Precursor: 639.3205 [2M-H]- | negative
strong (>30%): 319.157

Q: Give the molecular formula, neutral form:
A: C19H20N4O
Q: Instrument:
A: Bruker timsTOF Pro 2
Q: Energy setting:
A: 20 eV
Q: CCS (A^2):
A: 259.6
